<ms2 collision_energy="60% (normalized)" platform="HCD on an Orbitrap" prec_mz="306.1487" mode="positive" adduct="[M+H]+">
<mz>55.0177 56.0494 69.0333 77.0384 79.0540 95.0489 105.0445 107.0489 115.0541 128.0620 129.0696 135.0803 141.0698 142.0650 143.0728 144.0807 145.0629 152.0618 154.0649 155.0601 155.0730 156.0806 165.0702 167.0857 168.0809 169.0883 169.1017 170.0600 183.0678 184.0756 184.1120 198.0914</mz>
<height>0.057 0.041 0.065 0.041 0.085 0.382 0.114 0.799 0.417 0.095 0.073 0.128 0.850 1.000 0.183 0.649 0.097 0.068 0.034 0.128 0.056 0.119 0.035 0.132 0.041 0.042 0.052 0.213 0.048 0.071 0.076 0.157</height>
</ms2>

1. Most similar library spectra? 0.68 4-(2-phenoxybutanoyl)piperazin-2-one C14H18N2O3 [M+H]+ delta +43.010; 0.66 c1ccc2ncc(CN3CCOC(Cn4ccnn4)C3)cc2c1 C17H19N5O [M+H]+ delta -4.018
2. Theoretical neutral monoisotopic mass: 305.1416
3. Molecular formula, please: C20H19NO2
4. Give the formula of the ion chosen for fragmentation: C20H20NO2+
5. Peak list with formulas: 198.0914 C13H12NO+, 170.0600 C11H8NO+, 144.0807 C10H10N+, 143.0728 C10H9N+, 142.0650 C10H8N+, 115.0541 C9H7+, 107.0489 C7H7O+, 95.0489 C6H7O+
6. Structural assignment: CCC(Oc1ccccc1)C(=O)Nc1cccc2ccccc12
